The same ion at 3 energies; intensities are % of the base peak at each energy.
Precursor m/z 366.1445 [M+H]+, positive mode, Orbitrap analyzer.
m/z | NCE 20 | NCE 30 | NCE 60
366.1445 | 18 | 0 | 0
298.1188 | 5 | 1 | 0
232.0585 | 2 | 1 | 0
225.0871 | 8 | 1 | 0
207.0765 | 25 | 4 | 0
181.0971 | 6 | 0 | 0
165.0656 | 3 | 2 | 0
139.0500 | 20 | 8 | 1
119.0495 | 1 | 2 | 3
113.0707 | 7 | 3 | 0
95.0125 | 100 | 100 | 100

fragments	207.0765 C10H11N2O3+; 139.0500 C6H7N2O2+; 95.0125 C5H3O2+
formula	C20H19N3O4
smiles	Cc1ccc(-c2cc(C(=O)N3CCN(C(=O)c4ccco4)CC3)no2)cc1
